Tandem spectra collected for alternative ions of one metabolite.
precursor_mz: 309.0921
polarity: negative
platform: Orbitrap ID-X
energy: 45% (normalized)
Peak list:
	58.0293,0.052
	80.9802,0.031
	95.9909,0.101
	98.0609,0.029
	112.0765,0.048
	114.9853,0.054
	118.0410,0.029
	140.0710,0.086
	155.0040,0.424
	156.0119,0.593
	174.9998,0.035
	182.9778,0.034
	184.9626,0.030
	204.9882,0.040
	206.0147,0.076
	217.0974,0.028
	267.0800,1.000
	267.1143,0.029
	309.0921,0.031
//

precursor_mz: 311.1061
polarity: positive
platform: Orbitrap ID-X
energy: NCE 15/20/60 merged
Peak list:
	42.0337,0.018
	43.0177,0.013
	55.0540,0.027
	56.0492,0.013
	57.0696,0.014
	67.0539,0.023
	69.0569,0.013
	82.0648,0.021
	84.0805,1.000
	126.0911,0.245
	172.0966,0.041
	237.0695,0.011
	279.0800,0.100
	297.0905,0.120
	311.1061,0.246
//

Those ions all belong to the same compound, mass 310.0994 from 309.0921 as [M-H]-; 310.0988 from 311.1061 as [M+H]+.
Formula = C14H18N2O4S
Fragments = from the [M-H]- precursor, 267.0800 C12H15N2O3S-, 156.0119 C6H6NO2S-, 155.0040 C6H5NO2S-, 140.0710 C7H10NO2-, 95.9909 C4H2NS-
Smiles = C1CC(C)(C(=O)Nc2cc(C(=O)OC)cs2)CN1C(C)=O
